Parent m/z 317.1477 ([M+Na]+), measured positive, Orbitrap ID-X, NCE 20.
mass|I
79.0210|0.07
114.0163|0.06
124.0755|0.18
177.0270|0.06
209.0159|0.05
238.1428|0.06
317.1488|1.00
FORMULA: C15H22N2O4
FRAGMENTS: 124.0755 C7H10NO+
SMILES: CCOCC(=O)N1CC(OC)CC1COc1cccnc1
